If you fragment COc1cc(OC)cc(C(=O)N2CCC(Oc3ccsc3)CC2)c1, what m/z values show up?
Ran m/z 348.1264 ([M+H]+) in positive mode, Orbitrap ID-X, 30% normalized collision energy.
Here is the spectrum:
         m/z (Th)    norm. int. (%)
         151.0751                58
         165.0545               100
         206.0811                18
         248.1278                17
